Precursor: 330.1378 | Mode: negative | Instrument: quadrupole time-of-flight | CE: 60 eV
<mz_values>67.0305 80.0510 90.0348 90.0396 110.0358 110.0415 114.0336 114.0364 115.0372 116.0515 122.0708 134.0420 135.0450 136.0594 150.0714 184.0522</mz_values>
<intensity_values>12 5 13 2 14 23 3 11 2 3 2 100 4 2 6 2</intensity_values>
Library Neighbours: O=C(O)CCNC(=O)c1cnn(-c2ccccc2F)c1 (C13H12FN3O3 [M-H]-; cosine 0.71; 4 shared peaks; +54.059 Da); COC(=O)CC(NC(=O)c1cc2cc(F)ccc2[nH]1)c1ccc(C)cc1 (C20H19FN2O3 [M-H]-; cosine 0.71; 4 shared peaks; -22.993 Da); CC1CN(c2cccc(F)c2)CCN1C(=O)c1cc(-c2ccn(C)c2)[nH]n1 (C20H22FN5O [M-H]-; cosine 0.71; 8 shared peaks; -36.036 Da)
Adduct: [M-H]-
Neutral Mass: 331.1445
Formula: C16H18FN5O2
Fragments: 150.0714 C9H9FN-, 134.0420 C8H5FN-, 110.0415 C6H5FN-, 110.0358 C4H4N3O-, 90.0348 C6H4N-, 80.0510 C5H6N-, 67.0305 C3H3N2-
Smiles: CC1CN(c2cccc(F)c2)CCN1C(=O)c1cc(C(N)=O)[nH]n1
